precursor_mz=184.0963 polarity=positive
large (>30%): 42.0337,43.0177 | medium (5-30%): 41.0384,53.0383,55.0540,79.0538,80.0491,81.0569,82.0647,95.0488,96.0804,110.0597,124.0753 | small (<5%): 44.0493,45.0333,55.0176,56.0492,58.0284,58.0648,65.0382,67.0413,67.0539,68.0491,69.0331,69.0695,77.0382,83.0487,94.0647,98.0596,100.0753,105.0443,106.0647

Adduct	[M+H]+
Candidate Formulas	C7H15F2NS (-1.7 ppm), C4H14ClN5O (+1.8 ppm), C9H13NO3 (-2.8 ppm)
Formula	C9H13NO3
Rdbe	4
Smiles	Cc1noc(C)c1C(C)CC(=O)O
Instrument	Orbitrap ID-X
Collision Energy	60% (normalized)
